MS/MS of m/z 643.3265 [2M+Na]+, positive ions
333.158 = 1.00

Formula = C19H22N2O2
Instrument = Bruker timsTOF Pro 2
Collision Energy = stepped 20/40/60 eV
Ccs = 244.8
